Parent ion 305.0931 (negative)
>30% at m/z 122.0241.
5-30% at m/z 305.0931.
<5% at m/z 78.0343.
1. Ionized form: [M-H]-
2. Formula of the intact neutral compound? C18H14N2O3
3. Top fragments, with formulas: 122.0241 C6H4NO2-
4. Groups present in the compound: ester, amide, benzene ring, pyridine
5. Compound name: 2-(naphthalen-2-ylamino)-2-oxoethyl pyridine-3-carboxylate
6. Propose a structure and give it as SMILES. O=C(COC(=O)c1cccnc1)Nc1ccc2ccccc2c1
7. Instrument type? Orbitrap ID-X
8. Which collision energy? merged NCE 20/30/60
